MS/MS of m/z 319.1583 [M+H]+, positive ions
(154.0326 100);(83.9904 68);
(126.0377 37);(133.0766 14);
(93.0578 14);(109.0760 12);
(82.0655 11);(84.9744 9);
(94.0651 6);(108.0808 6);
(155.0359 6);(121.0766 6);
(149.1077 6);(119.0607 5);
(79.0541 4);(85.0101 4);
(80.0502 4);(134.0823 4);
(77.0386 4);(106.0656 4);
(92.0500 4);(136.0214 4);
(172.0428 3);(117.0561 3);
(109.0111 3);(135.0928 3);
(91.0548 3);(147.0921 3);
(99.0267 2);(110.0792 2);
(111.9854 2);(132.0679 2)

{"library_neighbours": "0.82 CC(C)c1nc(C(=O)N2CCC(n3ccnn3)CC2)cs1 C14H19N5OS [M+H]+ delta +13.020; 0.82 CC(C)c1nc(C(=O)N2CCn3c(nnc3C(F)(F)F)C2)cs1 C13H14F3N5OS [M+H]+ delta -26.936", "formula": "C16H22N4OS", "fragments": "154.0326 C7H8NOS+, 133.0766 C8H9N2+, 126.0377 C6H8NS+, 109.0760 C6H9N2+, 108.0808 C7H10N+, 93.0578 C6H7N+, 83.9904 C3H2NS+, 82.0655 C5H8N+", "smiles": "Cc1nn(C)cc1C1CCCN1C(=O)c1csc(C(C)C)n1", "instrument": "Bruker timsTOF Pro 2", "collision_energy": "60 eV", "ccs": "261.0"}
